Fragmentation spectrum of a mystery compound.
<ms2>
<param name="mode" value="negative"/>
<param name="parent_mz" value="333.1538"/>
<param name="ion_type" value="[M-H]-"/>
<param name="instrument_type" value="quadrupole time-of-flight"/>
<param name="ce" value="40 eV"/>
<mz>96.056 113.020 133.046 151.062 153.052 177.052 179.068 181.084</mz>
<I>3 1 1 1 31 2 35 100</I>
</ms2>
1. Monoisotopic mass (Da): 334.1605
2. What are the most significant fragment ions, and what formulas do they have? 181.084 C11H11F2-, 179.068 C11H9F2-, 153.052 C9H7F2-
3. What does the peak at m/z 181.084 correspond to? C11H11F2-
4. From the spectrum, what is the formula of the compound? C17H20F2N4O
5. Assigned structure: CCc1nc(CNC(=O)C2(c3cc(F)cc(F)c3)CCCC2)n[nH]1
